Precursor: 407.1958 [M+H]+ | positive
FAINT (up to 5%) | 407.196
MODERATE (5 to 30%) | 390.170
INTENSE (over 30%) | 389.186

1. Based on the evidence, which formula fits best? C24H26N2O4
2. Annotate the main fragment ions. 390.170 C24H24NO4+; 389.186 C24H25N2O3+
3. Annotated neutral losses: H3N (ammonia) to 390.170; H2O (water) to 389.186
4. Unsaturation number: 13
5. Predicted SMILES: c1ccc(C(N)=O)cc1Oc1ccc(NC(=O)C23CC4CC(CC(O)(C4)C2)C3)cc1
6. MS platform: Orbitrap ID-X
7. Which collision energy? NCE 15
